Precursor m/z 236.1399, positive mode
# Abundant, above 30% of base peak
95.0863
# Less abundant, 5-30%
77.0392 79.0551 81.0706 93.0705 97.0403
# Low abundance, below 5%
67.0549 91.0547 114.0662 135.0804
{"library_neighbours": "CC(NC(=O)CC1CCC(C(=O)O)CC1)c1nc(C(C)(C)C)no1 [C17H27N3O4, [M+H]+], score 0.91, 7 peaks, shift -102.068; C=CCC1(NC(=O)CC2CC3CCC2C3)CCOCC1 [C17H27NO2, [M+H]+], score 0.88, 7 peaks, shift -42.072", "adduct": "[M+H-H2O]+", "formula": "C12H19N3O3", "fragments": "95.0863 C7H11+, 93.0705 C7H9+, 81.0706 C6H9+", "rdbe": "5", "smiles": "CC(NC(=O)CC1(O)CCCCC1)c1ncon1", "instrument": "Bruker timsTOF Pro 2", "collision_energy": "40 eV", "ccs": "153.0"}
